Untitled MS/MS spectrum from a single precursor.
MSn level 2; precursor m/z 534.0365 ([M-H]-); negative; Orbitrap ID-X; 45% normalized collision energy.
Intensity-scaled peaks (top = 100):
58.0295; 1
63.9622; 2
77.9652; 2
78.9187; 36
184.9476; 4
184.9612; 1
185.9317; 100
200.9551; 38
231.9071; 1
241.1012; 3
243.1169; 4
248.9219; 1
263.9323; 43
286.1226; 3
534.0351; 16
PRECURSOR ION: C27H21BrNO4S-
FRAGMENTS: 286.1226 C20H16NO-; 263.9323 C7H7BrNO3S-; 243.1169 C19H15-; 241.1012 C19H13-; 78.9187 Br-
DIAGNOSTIC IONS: 78.9187 = bromide
FORMULA: C27H22BrNO4S
SMILES: COc1ccc(Br)cc1S(=O)(=O)NC(=O)C=Cc1ccccc1Cc1ccc2ccccc2c1
